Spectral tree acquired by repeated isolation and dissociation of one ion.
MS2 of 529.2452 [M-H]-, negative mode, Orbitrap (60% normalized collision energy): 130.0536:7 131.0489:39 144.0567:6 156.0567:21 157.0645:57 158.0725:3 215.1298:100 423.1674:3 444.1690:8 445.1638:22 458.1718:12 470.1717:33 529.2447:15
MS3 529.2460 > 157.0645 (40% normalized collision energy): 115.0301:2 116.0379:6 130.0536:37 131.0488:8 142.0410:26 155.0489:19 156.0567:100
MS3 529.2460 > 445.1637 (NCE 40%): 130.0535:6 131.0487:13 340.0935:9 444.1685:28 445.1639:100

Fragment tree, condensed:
C31H29N8O- -(C5H10N)-> C26H19N7O-
Elemental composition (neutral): C31H30N8O. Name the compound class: Organoheterocyclic compounds > Diazinanes > Piperazines. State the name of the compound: Lck Inhibitor. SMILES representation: CN1CCN(c2ccc(Nc3ncc4c(=O)n(-c5c(C)cccc5C)c5nc6ccccc6n5c4n3)cc2)CC1.
